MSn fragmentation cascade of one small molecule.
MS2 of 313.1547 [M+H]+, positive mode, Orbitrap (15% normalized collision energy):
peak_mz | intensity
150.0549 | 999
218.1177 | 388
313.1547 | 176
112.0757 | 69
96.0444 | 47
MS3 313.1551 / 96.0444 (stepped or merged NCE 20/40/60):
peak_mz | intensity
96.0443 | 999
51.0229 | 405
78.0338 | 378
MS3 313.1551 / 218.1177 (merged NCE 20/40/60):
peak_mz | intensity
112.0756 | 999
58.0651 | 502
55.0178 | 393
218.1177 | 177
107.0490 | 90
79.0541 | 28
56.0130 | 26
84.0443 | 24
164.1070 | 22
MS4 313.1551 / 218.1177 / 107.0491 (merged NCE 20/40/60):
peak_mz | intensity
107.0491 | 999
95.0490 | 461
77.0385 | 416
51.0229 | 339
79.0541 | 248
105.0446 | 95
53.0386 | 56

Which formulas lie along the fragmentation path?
C18H21N2O3+, minus C13H15NO2 gives C5H6NO+
C18H21N2O3+, minus C5H5NO gives C13H16NO2+, minus C6H9NO gives C7H7O+
Formula: C18H20N2O3
Smiles: CC1CN(C(=O)CCn2ccccc2=O)Cc2ccccc2O1
